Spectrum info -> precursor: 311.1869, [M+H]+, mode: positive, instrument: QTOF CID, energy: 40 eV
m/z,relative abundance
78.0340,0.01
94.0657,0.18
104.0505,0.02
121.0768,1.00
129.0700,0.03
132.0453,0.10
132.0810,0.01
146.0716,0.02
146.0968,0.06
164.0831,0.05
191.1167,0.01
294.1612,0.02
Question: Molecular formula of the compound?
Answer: C18H22N4O
Question: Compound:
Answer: (2R)-2-amino-N-[(3RS,4SR)-4-phenylpyrrolidin-3-yl]-3-(pyridin-2-yl)propanamide
Question: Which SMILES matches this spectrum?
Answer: NC(Cc1ccccn1)C(=O)NC1CNCC1c1ccccc1
